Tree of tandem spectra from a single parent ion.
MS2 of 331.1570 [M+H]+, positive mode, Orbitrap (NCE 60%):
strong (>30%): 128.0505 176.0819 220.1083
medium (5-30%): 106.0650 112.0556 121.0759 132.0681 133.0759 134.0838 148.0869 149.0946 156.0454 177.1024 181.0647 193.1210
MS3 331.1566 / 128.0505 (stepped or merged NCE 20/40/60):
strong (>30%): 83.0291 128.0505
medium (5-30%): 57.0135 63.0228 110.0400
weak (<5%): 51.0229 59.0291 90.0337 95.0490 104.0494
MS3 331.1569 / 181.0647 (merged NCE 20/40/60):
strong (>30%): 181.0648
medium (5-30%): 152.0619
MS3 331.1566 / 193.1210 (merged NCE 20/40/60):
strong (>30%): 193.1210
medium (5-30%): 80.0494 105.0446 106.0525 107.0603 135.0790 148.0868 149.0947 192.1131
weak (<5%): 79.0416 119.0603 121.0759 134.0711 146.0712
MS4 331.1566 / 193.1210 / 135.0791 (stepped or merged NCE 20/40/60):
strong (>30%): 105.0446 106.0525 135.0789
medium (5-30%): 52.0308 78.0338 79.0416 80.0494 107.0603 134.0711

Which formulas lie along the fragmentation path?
C17H20FN4O2+, minus C7H5FNO gives C10H15N3O+, minus C3H6O gives C7H9N3+
Which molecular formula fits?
C17H19FN4O2
Canonical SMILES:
Cc1cc(F)cnc1C(=O)NCc1ccnc(N2CCOCC2)c1
